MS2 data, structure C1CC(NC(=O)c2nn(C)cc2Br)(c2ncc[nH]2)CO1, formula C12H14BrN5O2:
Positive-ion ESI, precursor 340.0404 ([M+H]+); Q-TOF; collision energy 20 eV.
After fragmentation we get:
Intense, 30-100%	137.0718 [C7H9N2O+]	203.9775 [C5H7BrN3O+]	340.0415 [C12H15BrN5O2+]
Moderate, 5-30%	109.0764 [C6H9N2+]	186.9513 [C5H4BrN2O+]
CCS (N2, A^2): 169.2
